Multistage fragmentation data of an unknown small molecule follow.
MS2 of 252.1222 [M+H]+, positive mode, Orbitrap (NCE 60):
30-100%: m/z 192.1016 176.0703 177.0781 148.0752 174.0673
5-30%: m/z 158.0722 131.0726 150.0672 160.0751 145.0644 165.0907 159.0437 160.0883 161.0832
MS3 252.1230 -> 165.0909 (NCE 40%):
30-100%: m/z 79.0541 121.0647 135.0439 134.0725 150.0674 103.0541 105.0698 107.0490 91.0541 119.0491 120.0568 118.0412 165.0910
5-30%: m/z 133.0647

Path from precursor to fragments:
C13H18NO4+ -(C3H5NO2)-> C10H13O2+
FORMULA	C13H17NO4
CLASS	Tetrahydroisoquinolines
SMILES	COc1cc2c(cc1OC)C(CC(=O)O)NCC2
